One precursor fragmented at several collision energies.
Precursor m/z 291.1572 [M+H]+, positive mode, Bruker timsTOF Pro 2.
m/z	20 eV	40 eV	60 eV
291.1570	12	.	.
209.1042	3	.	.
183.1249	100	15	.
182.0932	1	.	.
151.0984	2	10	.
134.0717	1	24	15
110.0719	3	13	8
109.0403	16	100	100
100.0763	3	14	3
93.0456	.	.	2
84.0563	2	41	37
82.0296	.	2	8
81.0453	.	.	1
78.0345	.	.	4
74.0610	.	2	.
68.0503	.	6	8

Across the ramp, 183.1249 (C8H15N4O+) is the base peak at the low end and 109.0403 (C5H5N2O+) at the high end.
{"formula": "C13H18N6O2", "smiles": "COC1CC(c2nc(C)n[nH]2)N(C(=O)c2cn[nH]c2C)C1"}
